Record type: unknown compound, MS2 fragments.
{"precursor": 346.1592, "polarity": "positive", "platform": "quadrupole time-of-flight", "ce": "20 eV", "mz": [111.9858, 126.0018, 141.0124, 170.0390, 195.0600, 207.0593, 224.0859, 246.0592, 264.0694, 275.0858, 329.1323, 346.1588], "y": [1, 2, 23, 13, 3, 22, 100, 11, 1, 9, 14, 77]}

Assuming [M+H]+, what neutral mass results? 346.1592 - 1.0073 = 345.1519 Da.
Of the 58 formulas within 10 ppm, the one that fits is C18H23N3O2S (+2.4 ppm, RDBE 9).
Observed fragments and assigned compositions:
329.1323 C18H21N2O2S+, loss of ammonia (H3N)
224.0859 C10H14N3OS+, loss of C8H10O
207.0593 C10H11N2OS+, loss of C8H13NO
170.0390 C6H8N3OS+, loss of C12H16O
141.0124 C5H5N2OS+, loss of C13H19NO
Verdict: c1(C)cccc(C)c1OC1CCN(C(=O)c2csc(CN)n2)CC1 (formula C18H23N3O2S).
